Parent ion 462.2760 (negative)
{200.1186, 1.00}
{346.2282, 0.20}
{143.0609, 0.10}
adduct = [M-H]-
neutral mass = 463.2835
formula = C28H37N3O3
precursor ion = C28H36N3O3-
fragments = 346.2282 C23H28N3-, 200.1186 C12H14N3-, 143.0609 C9H7N2-
name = Bilastine
smiles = CCOCCn1c(C2CCN(CCc3ccc(C(C)(C)C(=O)O)cc3)CC2)nc2ccccc21
instrument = Orbitrap ID-X
collision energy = NCE 60
